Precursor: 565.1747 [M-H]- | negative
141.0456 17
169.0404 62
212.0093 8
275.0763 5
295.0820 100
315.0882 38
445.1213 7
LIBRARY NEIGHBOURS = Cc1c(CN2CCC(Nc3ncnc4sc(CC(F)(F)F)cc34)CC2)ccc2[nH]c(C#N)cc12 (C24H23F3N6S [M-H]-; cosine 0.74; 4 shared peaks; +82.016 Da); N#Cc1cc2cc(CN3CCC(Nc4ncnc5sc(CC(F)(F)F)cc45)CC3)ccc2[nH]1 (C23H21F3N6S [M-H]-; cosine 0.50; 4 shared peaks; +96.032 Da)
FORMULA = C27H25F3N8OS
GROUPS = phenol; tertiary amine; nitrile; benzene ring; indole; piperidine; thiophene
SMILES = c1(CC(F)(F)F)cc2c(NC3CCN(Cc4cc5cc(C#N)n(Cc6cn[nH]c6)c5cc4O)CC3)ncnc2s1
INSTRUMENT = Orbitrap ID-X
COLLISION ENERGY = NCE 60%
